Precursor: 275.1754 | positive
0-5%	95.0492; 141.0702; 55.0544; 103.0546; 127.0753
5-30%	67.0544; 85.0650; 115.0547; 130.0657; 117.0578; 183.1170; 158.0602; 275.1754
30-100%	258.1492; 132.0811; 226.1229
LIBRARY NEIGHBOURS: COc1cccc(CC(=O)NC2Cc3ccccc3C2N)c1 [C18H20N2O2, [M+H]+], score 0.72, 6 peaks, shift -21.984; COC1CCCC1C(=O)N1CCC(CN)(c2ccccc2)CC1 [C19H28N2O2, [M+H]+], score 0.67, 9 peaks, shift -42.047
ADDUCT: [M+H]+
NEUTRAL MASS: 274.1681
CANDIDATE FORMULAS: C16H22N2O2 (0.0 ppm), C13H23FN2O3 (-4.2 ppm), C11H22F4N2O (+4.7 ppm); 5 CHNOPSFCl formulas within 5 ppm
FORMULA: C16H22N2O2
SMILES: COC1(CC(=O)NC2Cc3ccccc3C2N)CCC1
INSTRUMENT: Orbitrap ID-X
COLLISION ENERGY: stepped or merged NCE 15/20/60
